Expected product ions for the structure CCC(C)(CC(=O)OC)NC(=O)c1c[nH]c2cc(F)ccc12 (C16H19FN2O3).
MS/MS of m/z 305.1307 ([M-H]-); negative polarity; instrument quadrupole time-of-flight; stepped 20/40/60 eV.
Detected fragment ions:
major, > 30 %:
177.0468 [C9H6FN2O-],134.0412 [C8H5FN-]
moderate, 5–30 %:
305.1310 [C16H18FN2O3-],231.0943 [C13H12FN2O-],159.0366 [C9H4FN2-]
minor, ≤ 5 %:
114.0349 [C8H4N-]
Ion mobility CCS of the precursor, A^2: 172.2
